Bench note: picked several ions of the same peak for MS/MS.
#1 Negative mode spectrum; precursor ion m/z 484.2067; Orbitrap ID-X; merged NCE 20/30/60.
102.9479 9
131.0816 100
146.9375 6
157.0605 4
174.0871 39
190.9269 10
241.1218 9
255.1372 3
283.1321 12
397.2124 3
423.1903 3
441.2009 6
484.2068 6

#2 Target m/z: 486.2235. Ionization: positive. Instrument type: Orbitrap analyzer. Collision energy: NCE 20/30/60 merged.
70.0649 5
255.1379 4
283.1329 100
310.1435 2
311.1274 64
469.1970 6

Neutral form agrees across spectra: 485.2140 from 484.2067 as [M-H]-; 485.2162 from 486.2235 as [M+H]+.
Anyone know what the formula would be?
C25H31N3O7
Fragmentation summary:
from the [M-H]- precursor, 441.2009 C24H29N2O6-; 283.1321 C18H19O3-; 241.1218 C16H17O2-; 174.0871 C6H12N3O3-; 131.0816 C5H11N2O2-
Structure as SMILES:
Cc1c(CC(=O)NC(CCCNC(N)=O)C(=O)O)c(=O)oc2c(C)c3occ(C(C)(C)C)c3cc12
Best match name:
EiM07-29236
